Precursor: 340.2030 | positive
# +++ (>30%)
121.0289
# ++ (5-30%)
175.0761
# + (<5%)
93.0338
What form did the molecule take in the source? [M+H]+. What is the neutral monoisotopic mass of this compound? 339.1947. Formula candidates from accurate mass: C13H25N9S (+1.1 ppm), C10H26FN9OS (-2.3 ppm), C20H25N3O2 (+3.1 ppm), C12H30ClN7S (-4.3 ppm), C15H31FNO4P (-5.2 ppm); 27 CHNOPSFCl formulas within 10 ppm. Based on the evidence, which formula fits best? C20H25N3O2. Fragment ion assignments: 175.0761 C11H11O2+, 121.0289 C7H5O2+, 93.0338 C6H5O+. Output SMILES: C(=O)(c1ccc(OCC2CC2)cc1)N1CCCC(c2cc(C)[nH]n2)C1. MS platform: Bruker timsTOF Pro 2. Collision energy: 40 eV. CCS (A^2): 190.7.
